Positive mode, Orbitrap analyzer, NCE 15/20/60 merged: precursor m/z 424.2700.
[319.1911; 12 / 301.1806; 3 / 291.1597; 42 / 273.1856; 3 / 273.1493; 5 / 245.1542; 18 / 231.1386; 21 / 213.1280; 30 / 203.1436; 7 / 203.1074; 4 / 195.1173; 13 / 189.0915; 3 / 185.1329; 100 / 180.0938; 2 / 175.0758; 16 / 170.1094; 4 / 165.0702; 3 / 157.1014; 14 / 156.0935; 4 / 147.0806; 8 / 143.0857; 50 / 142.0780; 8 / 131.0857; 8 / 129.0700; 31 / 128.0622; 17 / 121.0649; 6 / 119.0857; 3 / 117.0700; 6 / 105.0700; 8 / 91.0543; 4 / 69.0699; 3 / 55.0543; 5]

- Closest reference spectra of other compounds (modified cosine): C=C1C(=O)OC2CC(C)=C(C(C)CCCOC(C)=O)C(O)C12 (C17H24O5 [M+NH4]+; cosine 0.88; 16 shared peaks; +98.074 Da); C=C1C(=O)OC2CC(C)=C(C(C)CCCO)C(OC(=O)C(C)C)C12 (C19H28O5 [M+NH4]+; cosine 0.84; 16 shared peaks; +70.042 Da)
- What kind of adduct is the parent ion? [M+NH4]+
- Uncharged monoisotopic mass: 406.2355
- Which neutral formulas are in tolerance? C19H31ClN8 (+0.4 ppm), C23H34O6 (+1.6 ppm), C15H32FN8O2P (-2.0 ppm), C17H35F4N2O2P (-2.6 ppm), C17H35N4O5P (+4.1 ppm); 31 CHNOPSFCl formulas within 5 ppm
- What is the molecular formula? C23H34O6
- What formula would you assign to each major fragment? 291.1597 C17H23O4+; 185.1329 C14H17+; 143.0857 C11H11+
- Ring/double-bond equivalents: 7
- Which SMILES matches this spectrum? C=C1C(=O)OC2CC(C)=C(C(C)CCCOC(C)=O)C(OC(=O)CC(C)CC)C12
